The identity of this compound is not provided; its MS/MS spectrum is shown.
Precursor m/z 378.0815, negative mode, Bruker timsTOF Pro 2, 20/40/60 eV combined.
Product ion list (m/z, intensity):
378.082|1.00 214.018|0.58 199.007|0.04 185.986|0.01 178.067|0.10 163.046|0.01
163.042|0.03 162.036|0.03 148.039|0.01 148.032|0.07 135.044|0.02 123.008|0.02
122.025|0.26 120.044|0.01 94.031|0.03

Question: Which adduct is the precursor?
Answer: [M-H]-
Question: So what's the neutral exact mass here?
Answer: 379.0890
Question: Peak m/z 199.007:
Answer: C8H7O4S-
Question: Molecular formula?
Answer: C18H18FNO5S
Question: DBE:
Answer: 10
Question: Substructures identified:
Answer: methoxy; sulfonamide; benzene ring; aryl fluoride
Question: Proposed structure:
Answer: COc1cc2c(cc1F)CCC2NS(=O)(=O)c1ccc2c(c1)OCCO2
Question: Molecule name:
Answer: N-(5-fluoro-6-methoxy-2,3-dihydro-1H-inden-1-yl)-2,3-dihydro-1,4-benzodioxine-6-sulfonamide
